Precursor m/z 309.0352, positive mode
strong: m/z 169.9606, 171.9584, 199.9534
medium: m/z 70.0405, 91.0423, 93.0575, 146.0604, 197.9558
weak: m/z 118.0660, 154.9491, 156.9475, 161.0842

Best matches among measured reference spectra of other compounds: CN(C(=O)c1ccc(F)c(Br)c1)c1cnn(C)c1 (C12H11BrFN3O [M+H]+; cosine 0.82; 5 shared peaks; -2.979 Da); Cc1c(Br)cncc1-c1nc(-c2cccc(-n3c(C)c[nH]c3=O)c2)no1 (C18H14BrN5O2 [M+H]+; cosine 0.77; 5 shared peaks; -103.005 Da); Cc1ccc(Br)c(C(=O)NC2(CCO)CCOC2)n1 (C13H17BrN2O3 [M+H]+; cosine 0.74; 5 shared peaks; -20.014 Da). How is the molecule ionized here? [M+H]+. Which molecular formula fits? C12H13BrN4O. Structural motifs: amide, benzene ring, aryl bromide. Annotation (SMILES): CC(CC(=O)Nc1ccc(Br)cc1)n1cncn1. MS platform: Bruker timsTOF Pro 2. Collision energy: 40 eV. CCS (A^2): 169.6.
